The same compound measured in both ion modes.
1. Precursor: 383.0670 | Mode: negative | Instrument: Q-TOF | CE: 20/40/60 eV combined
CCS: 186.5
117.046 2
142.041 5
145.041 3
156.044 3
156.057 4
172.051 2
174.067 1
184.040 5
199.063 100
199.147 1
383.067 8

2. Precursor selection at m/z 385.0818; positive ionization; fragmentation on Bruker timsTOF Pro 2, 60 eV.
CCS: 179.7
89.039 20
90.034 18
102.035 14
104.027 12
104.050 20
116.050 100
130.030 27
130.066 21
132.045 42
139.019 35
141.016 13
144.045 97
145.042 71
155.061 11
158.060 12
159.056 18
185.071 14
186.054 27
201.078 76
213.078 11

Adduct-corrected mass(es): 384.0743 from 383.0670 as [M-H]-, 384.0745 from 385.0818 as [M+H]+.
{"formula": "C17H13ClN6O3", "fragments": "from the [M+H]+ precursor, 213.078 C11H9N4O+, 201.078 C10H9N4O+, 104.050 C7H6N+, 102.035 C7H4N+, 90.034 C6H4N+", "smiles": "Cn1c(=O)c2ccccc2n2c(CNc3ccc(Cl)c([N+](=O)[O-])c3)nnc12"}
